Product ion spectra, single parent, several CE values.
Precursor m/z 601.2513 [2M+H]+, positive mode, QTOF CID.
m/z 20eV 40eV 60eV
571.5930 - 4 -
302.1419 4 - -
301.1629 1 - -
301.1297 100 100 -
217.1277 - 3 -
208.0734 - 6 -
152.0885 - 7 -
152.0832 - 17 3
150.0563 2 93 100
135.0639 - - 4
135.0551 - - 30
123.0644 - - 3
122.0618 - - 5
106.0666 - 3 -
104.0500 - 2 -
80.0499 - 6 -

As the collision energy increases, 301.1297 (C15H17N4O3+) gives way to 150.0563 (C8H8NO2+) as the dominant ion.
fragments: 301.1297 C15H17N4O3+; 152.0832 C7H10N3O+; 150.0563 C8H8NO2+; 135.0551 C7H7N2O+
formula: C15H16N4O3
smiles: Cc1ncc(C(=O)NC(Cc2ccncc2)C(=O)O)c(C)n1
